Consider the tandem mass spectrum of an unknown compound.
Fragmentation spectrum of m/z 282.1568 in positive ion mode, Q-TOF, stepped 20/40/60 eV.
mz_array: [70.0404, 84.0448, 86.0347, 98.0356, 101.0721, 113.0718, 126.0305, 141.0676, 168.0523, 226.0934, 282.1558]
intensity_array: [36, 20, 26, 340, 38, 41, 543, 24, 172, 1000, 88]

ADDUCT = [M+H]+
FORMULA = C12H19N5O3
NAME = 1-tert-butyl-4-{[3-(1-methoxyethyl)-1,2,4-oxadiazol-5-yl]methyl}-4,5-dihydro-1H-1,2,4-triazol-5-one
SMILES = n1(C(C)(C)C)ncn(Cc2nc(C(C)OC)no2)c1=O
